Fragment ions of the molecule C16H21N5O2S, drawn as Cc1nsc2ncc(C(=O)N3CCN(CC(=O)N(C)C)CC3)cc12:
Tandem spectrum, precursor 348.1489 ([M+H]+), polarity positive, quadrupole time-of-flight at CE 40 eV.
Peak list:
  149.017	7
  177.012	100
  220.055	11
  246.070	6
  275.097	24
Ion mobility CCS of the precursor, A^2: 193.1
